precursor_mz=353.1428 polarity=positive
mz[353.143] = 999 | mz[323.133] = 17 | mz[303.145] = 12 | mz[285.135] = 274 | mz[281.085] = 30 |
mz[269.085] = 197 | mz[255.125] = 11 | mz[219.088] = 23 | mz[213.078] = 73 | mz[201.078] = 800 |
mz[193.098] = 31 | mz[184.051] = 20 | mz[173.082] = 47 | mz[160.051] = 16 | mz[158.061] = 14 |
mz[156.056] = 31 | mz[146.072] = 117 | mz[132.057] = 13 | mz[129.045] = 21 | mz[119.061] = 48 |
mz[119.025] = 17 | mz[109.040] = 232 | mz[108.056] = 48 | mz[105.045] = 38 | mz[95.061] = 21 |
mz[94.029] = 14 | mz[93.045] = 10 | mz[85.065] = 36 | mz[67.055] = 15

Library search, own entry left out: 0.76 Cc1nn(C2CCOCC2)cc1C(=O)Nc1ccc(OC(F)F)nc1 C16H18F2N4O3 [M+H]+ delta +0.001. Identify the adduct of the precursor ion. [M+H]+. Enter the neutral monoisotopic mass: 352.1347. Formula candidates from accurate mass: C11H24N6O3S2 (+1.1 ppm), C16H18F2N4O3 (+2.3 ppm), C22H16N4O (+8.8 ppm); 76 CHNOPSFCl formulas within 10 ppm. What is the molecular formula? C16H18F2N4O3. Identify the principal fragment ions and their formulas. 285.135 C15H17N4O2+; 269.085 C11H11F2N4O2+; 109.040 C5H5N2O+. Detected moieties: amide, pyridine, pyrazole. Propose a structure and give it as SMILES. Cc1c(C(=O)Nc2ccc(OC(F)F)nc2)cnn1C1CCOCC1. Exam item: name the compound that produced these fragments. N-[6-(difluoromethoxy)pyridin-3-yl]-5-methyl-1-(oxan-4-yl)-1H-pyrazole-4-carboxamide. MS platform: Bruker timsTOF Pro 2. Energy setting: 20/40/60 eV combined. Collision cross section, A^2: 190.0.
